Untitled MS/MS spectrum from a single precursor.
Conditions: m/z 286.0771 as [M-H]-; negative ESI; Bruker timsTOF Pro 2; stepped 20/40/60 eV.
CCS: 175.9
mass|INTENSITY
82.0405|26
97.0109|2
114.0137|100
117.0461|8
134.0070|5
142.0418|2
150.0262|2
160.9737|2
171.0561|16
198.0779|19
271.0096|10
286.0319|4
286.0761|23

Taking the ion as [M-H]-, the neutral mass is 286.0771 + 1.0073 = 287.0844 Da.
Only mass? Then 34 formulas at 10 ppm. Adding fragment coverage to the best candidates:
C7H12F3N5O4 +0.8 ppm, 89%
C13H13N5OS +1.0 ppm, 94%
C13H10FN5O2 +8.8 ppm, 90%
Since C13H13N5OS explains more fragment intensity than any rival, it was chosen (+1.0 ppm, RDBE 10).
Key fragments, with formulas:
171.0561 C10H7N2O-, loss of C3H5N3S
117.0461 C7H5N2-, loss of C6H7N3OS
114.0137 C3H4N3S-, loss of C10H8N2O
82.0405 C3H4N3-, loss of C10H8N2OS
Pieces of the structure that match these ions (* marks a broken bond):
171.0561 *C(C)C(=O)Nc1ccc(C#N)cc1
117.0461 *Nc1ccc(C#N)cc1
114.0137 *Sc1nncn1C
82.0405 *c1nncn1C
Result: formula C13H13N5OS, SMILES CC(Sc1nncn1C)C(=O)Nc1ccc(C#N)cc1
Without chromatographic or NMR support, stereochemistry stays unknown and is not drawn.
